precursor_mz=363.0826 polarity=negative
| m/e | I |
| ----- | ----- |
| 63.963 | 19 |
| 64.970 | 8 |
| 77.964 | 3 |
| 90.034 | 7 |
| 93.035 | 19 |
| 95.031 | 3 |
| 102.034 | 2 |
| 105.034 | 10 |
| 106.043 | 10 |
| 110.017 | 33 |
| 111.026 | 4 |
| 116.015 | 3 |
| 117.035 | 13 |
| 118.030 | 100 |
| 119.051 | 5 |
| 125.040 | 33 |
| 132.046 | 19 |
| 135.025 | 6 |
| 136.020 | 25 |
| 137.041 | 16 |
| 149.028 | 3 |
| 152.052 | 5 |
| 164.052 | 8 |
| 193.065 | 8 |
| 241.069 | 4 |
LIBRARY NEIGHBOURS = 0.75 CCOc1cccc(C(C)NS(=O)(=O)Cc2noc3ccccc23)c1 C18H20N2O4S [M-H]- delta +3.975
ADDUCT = [M-H]-
CANDIDATE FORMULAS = C17H17FN2O4S (+1.6 ppm), C10H14F6N6S (-1.7 ppm), C13H19ClFN4O3P (+8.6 ppm); 139 CHNOPSFCl formulas within 10 ppm
FORMULA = C17H17FN2O4S
FRAGMENTS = 125.040 C7H6FO-, 118.030 C7H4NO-, 110.017 C6H3FO-
SMILES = COc1ccc(C(C)NS(=O)(=O)Cc2noc3ccccc23)cc1F
INSTRUMENT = Bruker timsTOF Pro 2
COLLISION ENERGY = 60 eV
CCS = 179.2
